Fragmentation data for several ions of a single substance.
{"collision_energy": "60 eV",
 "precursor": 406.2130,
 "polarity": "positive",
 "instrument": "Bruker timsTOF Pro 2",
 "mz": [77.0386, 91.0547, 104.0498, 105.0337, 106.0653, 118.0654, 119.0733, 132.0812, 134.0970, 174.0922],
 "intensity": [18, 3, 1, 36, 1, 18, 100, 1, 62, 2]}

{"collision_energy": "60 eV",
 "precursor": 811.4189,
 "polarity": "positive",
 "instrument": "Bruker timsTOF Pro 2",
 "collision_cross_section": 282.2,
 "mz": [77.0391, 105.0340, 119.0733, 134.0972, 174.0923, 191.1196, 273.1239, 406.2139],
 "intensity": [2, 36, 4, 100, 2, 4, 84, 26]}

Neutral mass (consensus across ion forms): 405.2057 from 406.2130 as [M+H]+; 405.2058 from 811.4189 as [2M+H]+
Q: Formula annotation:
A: C24H27N3O3
Q: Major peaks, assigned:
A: from the [2M+H]+ precursor, 406.2139 C24H28N3O3+, 273.1239 C15H17N2O3+, 134.0972 C9H12N+, 119.0733 C8H9N+, 105.0340 C7H5O+
Q: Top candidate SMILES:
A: CCc1ccccc1N1CC(C(=O)N2CCN(C(=O)c3ccccc3)CC2)CC1=O
